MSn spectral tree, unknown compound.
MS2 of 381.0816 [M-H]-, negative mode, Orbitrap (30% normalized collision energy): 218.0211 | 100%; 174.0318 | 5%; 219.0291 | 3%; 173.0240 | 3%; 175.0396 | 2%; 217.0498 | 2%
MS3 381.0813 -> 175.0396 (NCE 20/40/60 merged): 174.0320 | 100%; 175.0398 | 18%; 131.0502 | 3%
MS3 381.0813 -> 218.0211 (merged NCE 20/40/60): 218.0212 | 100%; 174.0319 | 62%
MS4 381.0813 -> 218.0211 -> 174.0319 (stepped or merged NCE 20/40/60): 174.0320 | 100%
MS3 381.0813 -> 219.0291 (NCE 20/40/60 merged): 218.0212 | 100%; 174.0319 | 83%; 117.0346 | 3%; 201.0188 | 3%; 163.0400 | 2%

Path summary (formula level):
C17H17O10- -(C7H10O7)-> C10H7O3-
C17H17O10- -(C6H11O5)-> C11H6O5- -(CO2)-> C10H6O3-
C17H17O10- -(C6H10O5)-> C11H7O5-
1. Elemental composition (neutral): C17H18O10
2. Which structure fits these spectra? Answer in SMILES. O=C(O)c1cc(O)c2cccc(O)c2c1OC1OC(CO)C(O)C(O)C1O
